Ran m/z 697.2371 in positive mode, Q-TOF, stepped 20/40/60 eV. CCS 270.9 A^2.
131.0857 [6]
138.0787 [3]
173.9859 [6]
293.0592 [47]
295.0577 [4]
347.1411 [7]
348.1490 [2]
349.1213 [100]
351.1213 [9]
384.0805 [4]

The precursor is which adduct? [2M+H]+. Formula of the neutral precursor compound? C17H20N2O4S. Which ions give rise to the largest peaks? 349.1213 C17H21N2O4S+; 293.0592 C13H13N2O4S+; 173.9859 C5H4NO4S+; 131.0857 C10H11+. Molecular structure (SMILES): N1(C(=O)c2coc(S(N)(=O)=O)c2)CCc2cc(C(C)(C)C)ccc21.
